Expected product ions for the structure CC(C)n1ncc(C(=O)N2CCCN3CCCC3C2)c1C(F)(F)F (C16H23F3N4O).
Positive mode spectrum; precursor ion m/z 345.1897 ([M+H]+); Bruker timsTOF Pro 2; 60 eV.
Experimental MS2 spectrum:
{"mz_values": [87.005,115.995,143.006,163.012], "intensity_values": [6,2,9,100], "label": ["","","C5HF2N2O+","C5H2F3N2O+"]}
